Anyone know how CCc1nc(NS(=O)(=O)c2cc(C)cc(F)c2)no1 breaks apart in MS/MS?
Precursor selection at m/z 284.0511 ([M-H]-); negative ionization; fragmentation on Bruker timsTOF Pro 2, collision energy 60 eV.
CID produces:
<x>89.040 109.046 125.041 149.052 173.007</x>
<intensity>100 98 12 5 3</intensity>
CCS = 162.5
